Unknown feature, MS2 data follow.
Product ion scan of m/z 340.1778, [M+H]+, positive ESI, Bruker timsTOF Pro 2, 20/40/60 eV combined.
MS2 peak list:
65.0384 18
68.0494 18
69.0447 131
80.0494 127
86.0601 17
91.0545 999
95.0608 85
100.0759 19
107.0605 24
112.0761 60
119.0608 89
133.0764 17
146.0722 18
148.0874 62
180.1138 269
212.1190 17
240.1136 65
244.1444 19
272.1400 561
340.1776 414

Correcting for [M+H]+, the parent compound comes out at 340.1778 - 1.0073 = 339.1705 Da.
The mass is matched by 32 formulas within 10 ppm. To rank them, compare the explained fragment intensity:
C18H21N5O2 +2.9 ppm, 99%
C13H22ClN9 +5.5 ppm, 95%
C9H23FN9O2P +2.6 ppm, 94%
C13H24F3N5S +0.2 ppm, 75%
C15H22FN5O3 -0.4 ppm, 75%
Selected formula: C18H21N5O2 (error +2.9 ppm, RDBE 11).
Diagnostic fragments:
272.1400 C15H18N3O2+, loss of C3H4N2
240.1136 C14H14N3O+, loss of C4H8N2O
180.1138 C9H14N3O+, loss of C9H8N2O
148.0874 C8H10N3+, loss of C10H12N2O2
119.0608 C7H7N2+, loss of C11H15N3O2
95.0608 C5H7N2+, loss of C13H15N3O2
91.0545 C7H7+, loss of C11H15N5O2; benzyl/tropylium
80.0494 C5H6N+, loss of C13H16N4O2
69.0447 C3H5N2+, loss of C15H17N3O2
The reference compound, COC1CC(c2ncc[nH]2)N(Cc2nc(Cc3ccccc3)no2)C1, has the formula C18H21N5O2.
No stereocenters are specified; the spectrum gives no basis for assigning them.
